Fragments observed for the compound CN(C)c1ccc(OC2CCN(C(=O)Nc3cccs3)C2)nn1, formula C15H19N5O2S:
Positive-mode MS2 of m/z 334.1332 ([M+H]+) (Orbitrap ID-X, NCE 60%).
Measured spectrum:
strong (>30%): 70.065 140.081
medium (5-30%): 68.049 96.044 125.058 125.070
weak (<5%): 41.038 69.033 80.013 97.039 111.067 192.113
